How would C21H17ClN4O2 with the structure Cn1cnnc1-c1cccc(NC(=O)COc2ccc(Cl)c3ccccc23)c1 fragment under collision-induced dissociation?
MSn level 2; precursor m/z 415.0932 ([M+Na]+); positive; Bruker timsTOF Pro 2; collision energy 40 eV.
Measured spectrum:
**intense, >30%** 237.075; 196.073
**moderate, 5-30%** 195.074; 238.089
**faint, <5%** 195.078; 129.070; 415.097
Collision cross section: 204.8
